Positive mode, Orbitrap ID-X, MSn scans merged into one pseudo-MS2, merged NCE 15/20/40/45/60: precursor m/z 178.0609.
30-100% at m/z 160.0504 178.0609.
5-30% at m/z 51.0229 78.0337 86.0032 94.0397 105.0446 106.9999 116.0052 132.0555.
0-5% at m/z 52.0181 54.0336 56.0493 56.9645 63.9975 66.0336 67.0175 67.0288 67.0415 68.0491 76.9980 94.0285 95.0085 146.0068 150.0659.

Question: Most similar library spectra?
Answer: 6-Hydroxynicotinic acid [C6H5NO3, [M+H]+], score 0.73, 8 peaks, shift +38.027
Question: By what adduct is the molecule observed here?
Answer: [M+H]+
Question: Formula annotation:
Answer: C8H7N3O2
Question: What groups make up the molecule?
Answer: carboxylic acid, pyrazole, pyrimidine
Question: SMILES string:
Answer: Cc1c(C(=O)O)cnc2ccnn12
